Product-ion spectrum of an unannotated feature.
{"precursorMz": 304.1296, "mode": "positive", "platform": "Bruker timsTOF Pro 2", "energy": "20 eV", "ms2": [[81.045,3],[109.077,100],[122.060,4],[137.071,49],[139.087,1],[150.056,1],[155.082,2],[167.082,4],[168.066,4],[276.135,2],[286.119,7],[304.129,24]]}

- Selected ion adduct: [M+H]+
- Formula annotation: C15H17N3O4
- SMILES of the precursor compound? CCn1ccc(CC(=O)Nc2cccc(OCC(=O)O)c2)n1
